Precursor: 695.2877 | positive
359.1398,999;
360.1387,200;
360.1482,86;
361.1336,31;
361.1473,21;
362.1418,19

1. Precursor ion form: [2M+Na]+
2. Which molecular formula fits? C17H24N2O3S
3. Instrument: Bruker timsTOF Pro 2
4. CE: 20 eV
5. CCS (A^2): 264.4
